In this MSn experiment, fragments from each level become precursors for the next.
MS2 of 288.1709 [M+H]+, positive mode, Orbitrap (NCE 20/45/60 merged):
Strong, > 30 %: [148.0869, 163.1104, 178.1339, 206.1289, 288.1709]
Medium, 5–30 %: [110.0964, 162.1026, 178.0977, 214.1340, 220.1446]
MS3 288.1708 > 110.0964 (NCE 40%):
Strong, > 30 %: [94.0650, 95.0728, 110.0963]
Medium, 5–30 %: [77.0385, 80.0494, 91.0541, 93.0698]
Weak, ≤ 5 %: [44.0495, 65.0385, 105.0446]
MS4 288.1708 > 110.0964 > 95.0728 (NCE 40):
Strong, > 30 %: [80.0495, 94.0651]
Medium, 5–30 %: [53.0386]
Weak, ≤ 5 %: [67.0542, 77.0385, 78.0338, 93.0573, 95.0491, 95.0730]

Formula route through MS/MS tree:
C16H22N3O2+ -(C9H10N2O2)-> C7H12N+ -(CH3)-> C6H9N+
Formula	C16H21N3O2
Smiles	CC(C)(C)c1ccnc(N2CCOC(c3ccco3)C2)n1
